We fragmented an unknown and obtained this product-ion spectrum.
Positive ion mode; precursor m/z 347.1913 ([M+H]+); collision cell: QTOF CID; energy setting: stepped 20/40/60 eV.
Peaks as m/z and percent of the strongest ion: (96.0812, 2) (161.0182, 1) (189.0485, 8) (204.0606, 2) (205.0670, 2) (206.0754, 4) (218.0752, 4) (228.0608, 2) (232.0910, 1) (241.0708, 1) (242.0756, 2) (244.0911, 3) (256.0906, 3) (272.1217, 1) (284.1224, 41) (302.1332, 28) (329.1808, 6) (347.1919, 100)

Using [M+H]+, the arithmetic 347.1913 - 1.0073 gives 346.1840 Da for M.
37 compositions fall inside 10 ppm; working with C18H26N4OS (+3.7 ppm; RDBE 8).
Taking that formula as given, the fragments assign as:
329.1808 C18H25N4S+, loss of water (H2O)
302.1332 C16H20N3OS+, loss of dimethylamine or ethylamine (C2H7N)
284.1224 C16H18N3S+, loss of C2H9NO
206.0754 C10H12N3S+, loss of C8H15NO
189.0485 C10H9N2S+, loss of C8H18N2O
We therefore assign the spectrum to CN(C)CC1(O)CCCN(c2ncnc3sc4c(c23)CCCC4)C1, a compound of formula C18H26N4OS.
Exact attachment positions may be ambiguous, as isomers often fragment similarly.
